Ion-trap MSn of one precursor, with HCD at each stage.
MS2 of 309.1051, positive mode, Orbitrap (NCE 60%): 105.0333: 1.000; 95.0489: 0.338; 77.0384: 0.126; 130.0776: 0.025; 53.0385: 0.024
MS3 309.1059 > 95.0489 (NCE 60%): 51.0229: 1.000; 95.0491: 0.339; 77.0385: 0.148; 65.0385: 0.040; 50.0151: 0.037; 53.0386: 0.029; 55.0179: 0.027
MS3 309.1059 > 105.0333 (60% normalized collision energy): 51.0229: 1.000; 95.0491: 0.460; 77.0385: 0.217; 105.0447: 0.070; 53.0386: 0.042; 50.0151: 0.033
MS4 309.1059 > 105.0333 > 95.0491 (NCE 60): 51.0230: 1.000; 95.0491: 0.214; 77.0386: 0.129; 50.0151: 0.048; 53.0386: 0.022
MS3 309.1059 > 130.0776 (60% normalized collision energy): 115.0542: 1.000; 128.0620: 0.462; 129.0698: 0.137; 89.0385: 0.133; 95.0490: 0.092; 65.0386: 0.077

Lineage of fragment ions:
C18H17N2OS+ -(C11H12N2S)-> C7H5O+
{"adduct": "[M+H]+", "formula": "C18H16N2OS", "smiles": "c1ccccc1C(=O)Nc1nc(-c2ccc(C)cc2C)cs1", "name": "INH1"}
